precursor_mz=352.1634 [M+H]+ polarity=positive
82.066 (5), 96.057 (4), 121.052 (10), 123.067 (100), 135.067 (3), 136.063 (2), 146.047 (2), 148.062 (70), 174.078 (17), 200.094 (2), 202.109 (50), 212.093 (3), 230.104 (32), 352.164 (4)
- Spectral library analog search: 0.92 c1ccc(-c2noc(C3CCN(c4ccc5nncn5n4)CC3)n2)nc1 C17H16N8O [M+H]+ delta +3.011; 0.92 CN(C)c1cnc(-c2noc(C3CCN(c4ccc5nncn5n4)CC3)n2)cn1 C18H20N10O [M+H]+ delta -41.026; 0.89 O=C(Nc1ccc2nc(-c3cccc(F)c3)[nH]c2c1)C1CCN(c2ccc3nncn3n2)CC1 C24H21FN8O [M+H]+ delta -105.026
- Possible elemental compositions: C16H17N9O (+1.5 ppm), C13H18FN9O2 (-1.8 ppm), C16H25N5S2 (+2.8 ppm), C18H26ClN3S (+7.2 ppm); 52 CHNOPSFCl formulas within 10 ppm
- Formula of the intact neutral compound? C16H17N9O
- Precursor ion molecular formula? C16H18N9O+
- Which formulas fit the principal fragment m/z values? 230.104 C11H12N5O+, 202.109 C10H12N5+, 174.078 C8H8N5+, 148.062 C6H6N5+, 123.067 C5H7N4+
- Identify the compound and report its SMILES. Cn1ccc(-c2noc(C3CCN(c4ccc5nncn5n4)CC3)n2)n1
- Which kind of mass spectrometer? Bruker timsTOF Pro 2
- Collision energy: 40 eV
- Collision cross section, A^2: 174.0
